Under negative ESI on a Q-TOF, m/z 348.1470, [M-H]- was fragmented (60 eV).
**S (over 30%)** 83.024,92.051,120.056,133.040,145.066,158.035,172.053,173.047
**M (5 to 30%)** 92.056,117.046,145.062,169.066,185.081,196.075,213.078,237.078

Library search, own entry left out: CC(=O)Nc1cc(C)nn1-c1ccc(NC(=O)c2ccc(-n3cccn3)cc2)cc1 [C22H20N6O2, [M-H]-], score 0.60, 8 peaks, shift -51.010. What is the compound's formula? C19H19N5O2. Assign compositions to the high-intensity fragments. 133.040 C7H5N2O-, 120.056 C6H6N3-, 92.051 C6H6N-. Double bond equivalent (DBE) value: 13. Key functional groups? amide, benzene ring, pyridine, pyrazole. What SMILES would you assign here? Cc1cc(NC(C)=O)n(-c2ccc(NC(=O)c3cccnc3C)cc2)n1.
